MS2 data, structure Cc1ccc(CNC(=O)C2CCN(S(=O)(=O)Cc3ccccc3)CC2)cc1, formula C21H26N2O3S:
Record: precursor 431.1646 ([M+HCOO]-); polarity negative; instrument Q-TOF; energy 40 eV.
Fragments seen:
- BIG PEAKS [> 30 %]: 170.028 [C7H8NO2S-], 231.150 [C14H19N2O-]
- MID-SIZE PEAKS [5–30 %]: 78.974 [HNO2S-], 155.017 [C7H7O2S-], 385.162 [C21H25N2O3S-]
- SMALL PEAKS [≤ 5 %]: 109.053 [C6H7NO-], 121.029, 153.001 [C7H5O2S-], 229.136 [C14H17N2O-]
Ion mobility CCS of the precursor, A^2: 204.2
